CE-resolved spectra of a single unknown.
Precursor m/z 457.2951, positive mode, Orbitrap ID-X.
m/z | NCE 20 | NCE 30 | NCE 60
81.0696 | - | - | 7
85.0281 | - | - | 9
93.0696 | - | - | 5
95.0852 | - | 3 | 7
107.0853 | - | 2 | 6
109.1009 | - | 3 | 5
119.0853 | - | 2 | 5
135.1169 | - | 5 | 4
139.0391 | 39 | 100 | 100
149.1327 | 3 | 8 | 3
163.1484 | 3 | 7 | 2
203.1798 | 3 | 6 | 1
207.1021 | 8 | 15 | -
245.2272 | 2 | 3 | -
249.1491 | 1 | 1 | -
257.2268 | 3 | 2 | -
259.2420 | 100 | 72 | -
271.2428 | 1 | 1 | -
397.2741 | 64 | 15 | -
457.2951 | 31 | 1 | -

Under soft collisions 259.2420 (C19H31+) leads; under hard collisions 139.0391 (C7H7O3+) leads.
- What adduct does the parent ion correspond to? [M+H]+
- Which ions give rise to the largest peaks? 397.2741 C26H37O3+; 259.2420 C19H31+; 207.1021 C12H15O3+; 139.0391 C7H7O3+
- Give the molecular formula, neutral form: C28H40O5
- Report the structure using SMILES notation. C1CC2(C)C(CCC3(C)C4Cc5c(oc(C)cc5=O)OC4(C)CCC32)C(C)(C)C1OC(C)=O
- Putative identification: Chevalone C
